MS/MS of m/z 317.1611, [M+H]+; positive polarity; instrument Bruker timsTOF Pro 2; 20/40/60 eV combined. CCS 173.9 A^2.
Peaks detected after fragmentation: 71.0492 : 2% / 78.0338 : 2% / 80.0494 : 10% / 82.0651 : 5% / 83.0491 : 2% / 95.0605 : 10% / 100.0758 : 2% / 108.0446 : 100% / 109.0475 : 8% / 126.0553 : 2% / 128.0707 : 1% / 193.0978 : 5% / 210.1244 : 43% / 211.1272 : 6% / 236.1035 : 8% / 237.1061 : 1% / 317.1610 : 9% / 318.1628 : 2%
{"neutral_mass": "316.1535", "precursor_ion": "C16H21N4O3+", "fragments": "236.1035 C11H14N3O3+; 210.1244 C10H16N3O2+; 108.0446 C6H6NO+; 95.0605 C5H7N2+; 80.0494 C5H6N+", "formula": "C16H20N4O3", "rdbe": "9", "smiles": "Cc1cc[nH]c1C(=O)NCC1CCOC1c1nc(C2CC2)no1"}
